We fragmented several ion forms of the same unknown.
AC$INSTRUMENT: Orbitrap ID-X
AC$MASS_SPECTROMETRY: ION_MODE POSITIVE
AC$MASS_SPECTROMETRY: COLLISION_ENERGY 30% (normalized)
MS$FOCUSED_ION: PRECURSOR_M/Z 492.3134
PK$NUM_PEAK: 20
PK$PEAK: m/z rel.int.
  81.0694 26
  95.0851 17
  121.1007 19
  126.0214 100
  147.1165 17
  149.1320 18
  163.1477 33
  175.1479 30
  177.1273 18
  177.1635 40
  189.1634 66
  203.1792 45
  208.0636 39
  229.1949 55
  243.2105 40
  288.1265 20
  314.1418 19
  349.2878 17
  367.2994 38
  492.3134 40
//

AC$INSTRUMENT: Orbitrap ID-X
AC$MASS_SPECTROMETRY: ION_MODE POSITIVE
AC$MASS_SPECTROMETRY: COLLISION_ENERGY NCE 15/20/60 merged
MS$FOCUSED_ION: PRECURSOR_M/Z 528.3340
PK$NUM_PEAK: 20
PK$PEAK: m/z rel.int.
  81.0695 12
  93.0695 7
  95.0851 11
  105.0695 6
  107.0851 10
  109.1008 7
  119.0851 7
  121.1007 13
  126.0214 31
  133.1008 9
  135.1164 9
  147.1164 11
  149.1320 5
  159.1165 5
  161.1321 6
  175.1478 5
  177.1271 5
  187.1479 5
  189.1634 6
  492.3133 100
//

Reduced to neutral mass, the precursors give 527.3273 from 492.3134 as [M+H-2H2O]+; 527.3267 from 528.3340 as [M+H]+.
formula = C28H49NO6S
fragments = from the [M+H-2H2O]+ precursor, 229.1949 C17H25+, 203.1792 C15H23+, 189.1634 C14H21+, 177.1635 C13H21+, 126.0214 C2H8NO3S+
smiles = C1CC2(C)C(C(C)CCC(=O)NCCS(=O)(=O)O)CCC2C2C(O)C(CC)C3CC(O)CCC3(C)C12
name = Tauro-Obeticholic acid
